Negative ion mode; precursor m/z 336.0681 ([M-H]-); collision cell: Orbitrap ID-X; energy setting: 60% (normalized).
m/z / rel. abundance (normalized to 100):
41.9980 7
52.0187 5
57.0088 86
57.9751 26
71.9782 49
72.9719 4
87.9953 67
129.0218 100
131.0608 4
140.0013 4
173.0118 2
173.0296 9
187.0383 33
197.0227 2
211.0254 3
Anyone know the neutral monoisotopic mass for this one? 337.0764. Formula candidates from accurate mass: C12H20NO6PS (+1.4 ppm), C11H22ClF2NO2S2 (+1.5 ppm), C9H21FNO7PS (-2.0 ppm), C14H16ClN5OS (-3.1 ppm); 45 CHNOPSFCl formulas within 5 ppm. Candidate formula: C14H16ClN5OS. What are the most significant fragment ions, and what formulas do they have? 129.0218 C5H6ClN2-, 71.9782 CN2S-, 57.0088 CHN2O-. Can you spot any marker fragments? 41.9980 = cyanate. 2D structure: Cc1nn(C)c(C(=O)NNC(=S)NCc2ccccc2)c1Cl.
